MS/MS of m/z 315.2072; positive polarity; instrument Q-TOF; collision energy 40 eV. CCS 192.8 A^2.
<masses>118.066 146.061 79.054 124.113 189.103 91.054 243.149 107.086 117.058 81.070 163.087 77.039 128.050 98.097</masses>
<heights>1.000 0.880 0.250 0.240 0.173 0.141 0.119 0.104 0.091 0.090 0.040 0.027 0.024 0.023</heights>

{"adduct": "[M+H]+", "precursor_ion": "C19H27N2O2+", "formula": "C19H26N2O2", "rdbe": "8", "groups": "amide; pyridine", "smiles": "CCOC1CC(NC(=O)C2CC2c2cccnc2)C12CCCC2", "name": "N-{3-ethoxyspiro[3.4]octan-1-yl}-2-(pyridin-3-yl)cyclopropane-1-carboxamide"}
